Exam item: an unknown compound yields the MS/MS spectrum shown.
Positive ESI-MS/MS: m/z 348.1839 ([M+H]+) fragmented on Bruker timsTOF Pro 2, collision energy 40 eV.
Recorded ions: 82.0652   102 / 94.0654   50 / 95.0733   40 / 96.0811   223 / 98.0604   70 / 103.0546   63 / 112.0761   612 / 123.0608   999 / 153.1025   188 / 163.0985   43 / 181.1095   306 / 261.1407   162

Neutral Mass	347.1758
Precursor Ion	C17H23FN5O2+
Fragments	123.0608 C8H8F+; 112.0761 C6H10NO+; 96.0811 C6H10N+
Formula	C17H22FN5O2
Rdbe	9
Groups	amide; alcohol; tertiary amine; benzene ring; pyrrolidine; aryl fluoride
Smiles	Cc1ccc(CNC(=O)CN2CCC(O)(Cn3ccnn3)C2)cc1F
